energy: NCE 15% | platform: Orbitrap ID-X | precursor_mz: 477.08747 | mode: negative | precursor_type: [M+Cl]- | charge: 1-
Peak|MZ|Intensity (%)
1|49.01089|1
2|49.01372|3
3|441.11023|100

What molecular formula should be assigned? C20H21F3N2O4S. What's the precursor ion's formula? C20H21ClF3N2O4S-. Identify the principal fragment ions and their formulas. 441.11023 C20H20F3N2O4S-. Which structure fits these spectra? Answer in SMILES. CCOc1ccc(N2CC(CNS(=O)(=O)c3ccccc3C(F)(F)F)CC2=O)cc1.
